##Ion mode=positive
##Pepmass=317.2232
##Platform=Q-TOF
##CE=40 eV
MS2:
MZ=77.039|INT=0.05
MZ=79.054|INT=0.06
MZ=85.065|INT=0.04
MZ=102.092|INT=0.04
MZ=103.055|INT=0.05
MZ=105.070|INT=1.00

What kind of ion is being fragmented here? [M+H]+
Proposed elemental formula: C19H28N2O2
Q: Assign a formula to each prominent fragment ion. 105.070 C8H9+; 103.055 C8H7+; 79.054 C6H7+
What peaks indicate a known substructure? 77.039 = phenyl
What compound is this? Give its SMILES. CC(c1ccccc1)N(CC1CCC1)C(=O)NC1CCOCC1
